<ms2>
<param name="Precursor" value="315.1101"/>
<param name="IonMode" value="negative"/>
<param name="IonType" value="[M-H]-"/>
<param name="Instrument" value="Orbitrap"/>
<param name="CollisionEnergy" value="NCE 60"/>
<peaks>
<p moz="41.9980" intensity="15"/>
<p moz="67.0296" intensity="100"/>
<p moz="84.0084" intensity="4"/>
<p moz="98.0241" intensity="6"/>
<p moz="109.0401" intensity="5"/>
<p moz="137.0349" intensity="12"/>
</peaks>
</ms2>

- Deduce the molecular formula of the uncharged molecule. C15H16N4O4
- Can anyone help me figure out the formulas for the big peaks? 98.0241 C4H4NO2-; 67.0296 C3H3N2-; 41.9980 CNO-
- Peaks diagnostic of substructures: 41.9980 = cyanate
- Top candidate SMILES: O=C(CN1C(=O)CCC1=O)NCC(c1ccco1)n1cccn1
